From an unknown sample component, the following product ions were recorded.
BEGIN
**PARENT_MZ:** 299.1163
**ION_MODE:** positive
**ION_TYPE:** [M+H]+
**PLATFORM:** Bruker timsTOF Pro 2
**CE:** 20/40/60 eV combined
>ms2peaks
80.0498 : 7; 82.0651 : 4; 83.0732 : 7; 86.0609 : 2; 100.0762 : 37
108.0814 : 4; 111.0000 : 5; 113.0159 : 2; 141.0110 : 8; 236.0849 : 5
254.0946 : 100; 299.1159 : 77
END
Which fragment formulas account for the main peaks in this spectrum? 254.0946 C13H17ClNO2+, 141.0110 C7H6ClO+, 100.0762 C5H10NO+, 83.0732 C5H9N+, 80.0498 C5H6N+. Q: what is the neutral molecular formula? C14H19ClN2O3. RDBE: 6. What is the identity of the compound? 1-[3-(4-chlorophenoxy)propyl]-4-hydroxypyrrolidine-2-carboxamide. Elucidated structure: C(CCN1CC(O)CC1C(N)=O)Oc1ccc(Cl)cc1.
